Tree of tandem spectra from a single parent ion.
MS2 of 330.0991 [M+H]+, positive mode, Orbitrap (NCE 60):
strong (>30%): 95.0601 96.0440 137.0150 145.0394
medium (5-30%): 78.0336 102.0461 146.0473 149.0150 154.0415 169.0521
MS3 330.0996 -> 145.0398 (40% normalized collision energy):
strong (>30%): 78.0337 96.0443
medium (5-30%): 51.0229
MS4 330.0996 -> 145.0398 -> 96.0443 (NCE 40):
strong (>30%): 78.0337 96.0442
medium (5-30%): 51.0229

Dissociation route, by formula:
C17H17ClN3O2+ -(C9H12ClNO)-> C8H5N2O+
Formula	C17H16ClN3O2
Name	2-{[2-(2-chlorophenyl)-2-methoxyethyl]amino}-4H-pyrido[1,2-a]pyrimidin-4-one
Smiles	C(Nc1cc(=O)n2ccccc2n1)C(OC)c1ccccc1Cl
